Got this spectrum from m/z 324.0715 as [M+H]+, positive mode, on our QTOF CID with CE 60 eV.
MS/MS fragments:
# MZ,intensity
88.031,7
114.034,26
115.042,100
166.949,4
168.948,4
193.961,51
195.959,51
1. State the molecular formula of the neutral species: C14H18BrN3O
2. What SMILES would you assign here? C(#N)c1ccc(CNC(C(N)=O)C(C)CC)c(Br)c1
3. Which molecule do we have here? 2-{[(2-bromo-4-cyanophenyl)methyl]amino}-3-methylpentanamide
